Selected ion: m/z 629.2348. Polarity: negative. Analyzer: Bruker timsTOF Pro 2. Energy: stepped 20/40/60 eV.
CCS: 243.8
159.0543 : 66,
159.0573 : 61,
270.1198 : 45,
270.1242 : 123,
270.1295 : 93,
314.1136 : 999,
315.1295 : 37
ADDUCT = [2M-H]-
NEUTRAL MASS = 315.1219
FORMULA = C16H17N3O4
FRAGMENTS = 314.1136 C16H16N3O4-, 270.1242 C15H16N3O2-, 159.0573 C9H7N2O-
SMILES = C1CCC(C(=O)O)CN1C(=O)c1ccccc1-c1nc(C)no1
NAME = 1-[2-(3-methyl-1,2,4-oxadiazol-5-yl)benzoyl]piperidine-3-carboxylic acid
